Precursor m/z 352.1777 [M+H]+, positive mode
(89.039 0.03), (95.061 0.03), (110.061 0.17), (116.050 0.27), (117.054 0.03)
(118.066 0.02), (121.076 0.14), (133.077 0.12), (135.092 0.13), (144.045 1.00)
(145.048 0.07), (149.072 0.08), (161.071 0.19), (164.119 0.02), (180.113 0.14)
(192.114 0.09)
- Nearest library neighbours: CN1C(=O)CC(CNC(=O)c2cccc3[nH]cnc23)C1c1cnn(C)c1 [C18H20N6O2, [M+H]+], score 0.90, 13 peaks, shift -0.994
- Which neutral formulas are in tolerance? C19H21N5O2 (+2.6 ppm), C17H31Cl2NO2 (-7.9 ppm), C12H26N5O5P (+9.3 ppm); 38 CHNOPSFCl formulas within 10 ppm
- What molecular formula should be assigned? C19H21N5O2
- Substructure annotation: amide; lactam; pyridine; pyrazole
- SMILES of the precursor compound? CN1C(=O)CC(CNC(=O)c2cc3ccccn3c2)C1c1cnn(C)c1
- MS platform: Bruker timsTOF Pro 2
- Which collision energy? 40 eV
- CCS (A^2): 188.2
